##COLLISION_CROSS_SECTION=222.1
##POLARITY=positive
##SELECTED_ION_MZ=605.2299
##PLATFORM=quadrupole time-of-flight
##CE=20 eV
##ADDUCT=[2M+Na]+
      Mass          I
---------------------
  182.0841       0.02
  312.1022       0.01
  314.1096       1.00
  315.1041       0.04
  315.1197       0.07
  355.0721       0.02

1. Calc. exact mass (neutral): 291.1195
2. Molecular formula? C12H16F3N3O2
